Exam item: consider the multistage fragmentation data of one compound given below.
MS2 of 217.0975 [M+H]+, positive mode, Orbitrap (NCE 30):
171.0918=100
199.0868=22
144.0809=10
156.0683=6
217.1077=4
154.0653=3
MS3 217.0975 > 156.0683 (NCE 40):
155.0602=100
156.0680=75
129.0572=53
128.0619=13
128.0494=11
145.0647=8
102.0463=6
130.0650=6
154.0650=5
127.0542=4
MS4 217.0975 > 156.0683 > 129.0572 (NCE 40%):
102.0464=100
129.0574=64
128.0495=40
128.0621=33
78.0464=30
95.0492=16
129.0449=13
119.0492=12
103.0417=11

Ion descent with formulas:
C12H13N2O2+ -(C2H5O2)-> C10H8N2+ -(CHN)-> C9H7N+
formula: C12H12N2O2
smiles: Cn1nc(C2CC2C(=O)O)c2ccccc21
